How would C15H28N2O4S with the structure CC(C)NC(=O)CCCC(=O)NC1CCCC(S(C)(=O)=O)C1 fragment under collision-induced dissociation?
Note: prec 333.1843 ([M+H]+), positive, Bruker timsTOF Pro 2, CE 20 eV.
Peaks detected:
high, > 30 %	156.103; 274.112; 333.185
mid, 5–30 %	114.055; 276.109
low, ≤ 5 %	161.063; 178.090; 194.118; 273.127
CCS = 179.0
